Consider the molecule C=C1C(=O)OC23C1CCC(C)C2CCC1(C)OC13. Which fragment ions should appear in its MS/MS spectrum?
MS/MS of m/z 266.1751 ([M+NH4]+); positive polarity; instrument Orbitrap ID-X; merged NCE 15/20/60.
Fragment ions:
91.0541[206] <C7H7+>|105.0699[290] <C8H9+>|128.0622[223] <C10H8+>|131.0857[182] <C10H11+>|143.0857[410] <C11H11+>|145.1014[161] <C11H13+>|177.0914[221] <C11H13O2+>|185.1328[801] <C14H17+>|189.0913[999] <C12H13O2+>|191.1069[134] <C12H15O2+>|231.1385[320] <C15H19O2+>|249.1491[197] <C15H21O3+>
